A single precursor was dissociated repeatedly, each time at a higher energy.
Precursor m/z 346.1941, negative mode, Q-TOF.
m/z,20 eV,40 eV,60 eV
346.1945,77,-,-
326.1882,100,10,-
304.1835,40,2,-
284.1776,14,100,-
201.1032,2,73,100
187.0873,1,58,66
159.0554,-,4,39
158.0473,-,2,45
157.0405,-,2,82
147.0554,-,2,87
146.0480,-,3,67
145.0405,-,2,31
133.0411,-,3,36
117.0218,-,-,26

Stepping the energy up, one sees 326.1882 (C19H24N3O2-) lose its lead to 201.1032 (C12H13N2O-).
Question: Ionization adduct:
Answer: [M-H]-
Question: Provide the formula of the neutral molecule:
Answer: C19H26FN3O2
Question: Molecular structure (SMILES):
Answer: CC(=O)N1CCCCC1CC(=O)Nc1c(F)cccc1N1CCCC1
